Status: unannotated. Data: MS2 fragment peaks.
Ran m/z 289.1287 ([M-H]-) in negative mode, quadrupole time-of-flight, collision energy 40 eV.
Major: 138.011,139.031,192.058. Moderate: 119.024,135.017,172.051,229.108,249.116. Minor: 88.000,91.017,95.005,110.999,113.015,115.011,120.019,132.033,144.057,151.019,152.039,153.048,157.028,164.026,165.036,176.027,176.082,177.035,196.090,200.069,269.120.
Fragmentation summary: 249.116 C12H14FN4O-, 192.058 C9H7FN3O-, 172.051 C9H6N3O-, 138.011 C5HFN3O-, 135.017 C4H2F3N2-. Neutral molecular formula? C12H17F3N4O. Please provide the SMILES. CCN1CCC(NC(=O)c2nc[nH]c2C(F)(F)F)CC1.
